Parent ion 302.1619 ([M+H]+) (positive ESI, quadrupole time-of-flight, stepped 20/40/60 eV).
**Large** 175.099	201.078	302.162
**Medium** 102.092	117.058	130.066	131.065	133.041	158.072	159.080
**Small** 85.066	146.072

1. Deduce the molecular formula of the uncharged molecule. C15H19N5O2
2. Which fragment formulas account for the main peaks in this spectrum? 201.078 C10H9N4O+; 175.099 C9H11N4+; 158.072 C9H8N3+; 146.072 C8H8N3+; 133.041 C7H5N2O+; 102.092 C5H12NO+
3. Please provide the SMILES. O=C(NCc1ccnc(-n2cccn2)c1)NCC1CCOC1
